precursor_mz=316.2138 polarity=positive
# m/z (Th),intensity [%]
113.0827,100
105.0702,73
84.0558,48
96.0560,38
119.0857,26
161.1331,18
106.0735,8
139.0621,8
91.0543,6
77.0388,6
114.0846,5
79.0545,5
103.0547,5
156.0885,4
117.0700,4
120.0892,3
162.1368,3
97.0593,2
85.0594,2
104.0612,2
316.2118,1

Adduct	[M+H]+
Candidate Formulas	C17H25N5O (+1.9 ppm), C15H30N3O2P (-3.3 ppm), C16H29NO5 (+6.2 ppm); 10 CHNOPSFCl formulas within 10 ppm
Formula	C17H25N5O
Name	1-[2,2-dimethyl-1-(2-methylphenyl)propyl]-3-[(1-methyl-1H-1,2,4-triazol-5-yl)methyl]urea
Smiles	N(C(=O)NCc1ncnn1C)C(c1ccccc1C)C(C)(C)C
Instrument	Bruker timsTOF Pro 2
Collision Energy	20/40/60 eV combined
Ccs	177.6
